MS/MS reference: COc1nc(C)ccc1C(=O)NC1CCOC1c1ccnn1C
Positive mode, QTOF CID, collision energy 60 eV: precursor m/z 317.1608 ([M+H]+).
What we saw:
83.0616 Th / 17
92.0504 Th / 100
94.0660 Th / 13
95.0611 Th / 6
107.0374 Th / 9
120.0452 Th / 32
150.0559 Th / 76
151.0871 Th / 17
